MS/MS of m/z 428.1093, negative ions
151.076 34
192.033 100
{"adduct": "[M+Cl]-", "formula": "C23H23NO3S", "smiles": "COc1ccc2c(c1)CCCC2(O)CNC(=O)c1ccc(-c2ccsc2)cc1", "instrument": "Orbitrap ID-X", "collision_energy": "20% (normalized)"}
